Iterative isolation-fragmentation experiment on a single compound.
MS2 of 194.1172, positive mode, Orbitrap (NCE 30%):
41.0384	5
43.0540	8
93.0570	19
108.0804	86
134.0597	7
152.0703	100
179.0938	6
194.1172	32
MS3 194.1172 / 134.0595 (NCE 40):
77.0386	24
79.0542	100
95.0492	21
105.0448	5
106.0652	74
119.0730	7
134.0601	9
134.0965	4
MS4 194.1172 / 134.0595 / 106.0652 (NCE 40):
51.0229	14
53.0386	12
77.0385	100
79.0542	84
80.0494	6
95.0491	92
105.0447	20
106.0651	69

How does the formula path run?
C11H16NO2+, minus C3H8O gives C8H8NO+, minus CO gives C7H8N+
Precursor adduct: [M+H]+. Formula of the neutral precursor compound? C11H15NO2. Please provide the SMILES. Cc1c(NC(C)C)cccc1C(=O)O.
